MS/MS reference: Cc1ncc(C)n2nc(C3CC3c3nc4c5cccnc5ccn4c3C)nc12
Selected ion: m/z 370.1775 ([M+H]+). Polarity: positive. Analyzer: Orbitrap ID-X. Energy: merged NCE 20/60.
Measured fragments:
80.049,0.06 107.060,0.10 125.071,0.04 129.045,0.05
146.071,0.05 147.055,0.06 160.087,0.12 170.071,0.05
182.071,0.05 187.098,0.21 196.087,1.00 208.087,0.13
209.095,0.04 222.103,0.06 247.098,0.04 370.178,0.53
